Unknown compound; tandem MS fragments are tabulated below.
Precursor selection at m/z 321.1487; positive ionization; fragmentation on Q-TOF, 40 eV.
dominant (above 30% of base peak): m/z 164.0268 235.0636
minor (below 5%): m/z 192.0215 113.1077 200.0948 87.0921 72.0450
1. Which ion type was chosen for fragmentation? [M+H]+
2. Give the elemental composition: C16H21ClN4O
3. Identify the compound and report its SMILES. O=C(Cc1c[nH]c2cc(Cl)ccc12)NCCN1CCNCC1
